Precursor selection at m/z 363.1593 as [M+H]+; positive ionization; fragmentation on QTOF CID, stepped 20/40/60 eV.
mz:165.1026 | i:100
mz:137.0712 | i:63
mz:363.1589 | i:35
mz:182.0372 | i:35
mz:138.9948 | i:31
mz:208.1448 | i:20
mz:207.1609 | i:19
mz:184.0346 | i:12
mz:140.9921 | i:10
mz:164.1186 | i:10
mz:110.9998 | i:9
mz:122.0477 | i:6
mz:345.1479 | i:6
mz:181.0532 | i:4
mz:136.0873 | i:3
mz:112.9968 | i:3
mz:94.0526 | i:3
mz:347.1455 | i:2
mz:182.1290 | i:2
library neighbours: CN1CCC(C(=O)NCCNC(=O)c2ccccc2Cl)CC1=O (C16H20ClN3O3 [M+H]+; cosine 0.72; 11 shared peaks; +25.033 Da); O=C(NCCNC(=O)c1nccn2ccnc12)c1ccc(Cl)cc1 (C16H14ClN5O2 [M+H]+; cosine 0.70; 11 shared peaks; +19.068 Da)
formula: C18H23ClN4O2
smiles: CCn1nc(C(C)C)cc1C(=O)NCCNC(=O)c1ccccc1Cl
